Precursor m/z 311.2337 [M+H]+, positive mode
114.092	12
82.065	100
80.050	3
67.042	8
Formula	C17H30N2O3
Fragments	114.092 C6H12NO+, 82.065 C5H8N+, 67.042 C4H5N+
Smiles	C1(OC2CCCC2)CCN(C(=O)C2CC(OC)CN2C)CC1
Instrument	Bruker timsTOF Pro 2
Collision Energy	60 eV
Ccs	181.0
